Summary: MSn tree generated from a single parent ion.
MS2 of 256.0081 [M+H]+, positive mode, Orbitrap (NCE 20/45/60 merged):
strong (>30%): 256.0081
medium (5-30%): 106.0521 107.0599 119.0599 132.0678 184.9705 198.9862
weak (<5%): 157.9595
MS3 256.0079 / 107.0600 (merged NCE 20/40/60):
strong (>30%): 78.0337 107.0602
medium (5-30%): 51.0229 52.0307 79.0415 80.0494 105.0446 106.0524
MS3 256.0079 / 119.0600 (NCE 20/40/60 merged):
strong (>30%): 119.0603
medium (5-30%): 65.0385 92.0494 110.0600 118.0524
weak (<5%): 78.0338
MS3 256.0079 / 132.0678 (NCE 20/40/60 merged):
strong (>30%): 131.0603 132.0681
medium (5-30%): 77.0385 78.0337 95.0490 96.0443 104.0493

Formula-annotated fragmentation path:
C9H11BrN3O+, minus C3H4BrNO gives C6H7N2+
C9H11BrN3O+, minus C2H4BrNO gives C7H7N2+
C9H11BrN3O+, minus CH3BrNO gives C8H8N2+
1. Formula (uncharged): C9H10BrN3O
2. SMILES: O=C1CN(c2cncc(Br)c2)CCN1
